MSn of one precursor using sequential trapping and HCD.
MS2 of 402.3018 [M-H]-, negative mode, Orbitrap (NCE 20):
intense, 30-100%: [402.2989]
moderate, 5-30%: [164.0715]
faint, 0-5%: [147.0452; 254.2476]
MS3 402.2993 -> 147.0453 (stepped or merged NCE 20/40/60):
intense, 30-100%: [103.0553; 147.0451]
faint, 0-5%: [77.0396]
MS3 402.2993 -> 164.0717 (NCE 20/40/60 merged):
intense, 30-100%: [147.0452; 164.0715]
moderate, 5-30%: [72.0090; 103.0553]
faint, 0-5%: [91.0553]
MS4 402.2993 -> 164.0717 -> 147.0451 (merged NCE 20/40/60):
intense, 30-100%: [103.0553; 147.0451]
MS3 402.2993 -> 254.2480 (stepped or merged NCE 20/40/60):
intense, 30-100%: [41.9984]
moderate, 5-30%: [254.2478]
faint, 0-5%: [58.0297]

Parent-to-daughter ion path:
C25H40NO3- -(C16H33NO)-> C9H7O2-
C25H40NO3- -(C16H30O)-> C9H10NO2- -(H3N)-> C9H7O2-
C25H40NO3- -(C9H8O2)-> C16H32NO-
{"formula": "C25H41NO3", "smiles": "CC(C)CCCCCCCCCCCCC(=O)NC(Cc1ccccc1)C(=O)O", "name": "2-(14-methylpentadecanoylamino)-3-phenylpropanoic acid"}
